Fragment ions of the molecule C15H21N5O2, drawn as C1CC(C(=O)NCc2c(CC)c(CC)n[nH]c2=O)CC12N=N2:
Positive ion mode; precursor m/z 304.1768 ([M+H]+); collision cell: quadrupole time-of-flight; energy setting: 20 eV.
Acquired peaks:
large (above 30% of base peak)	165.1030, 182.1296
medium (5-30%)	137.1079
small (below 5%)	67.0554, 304.1771
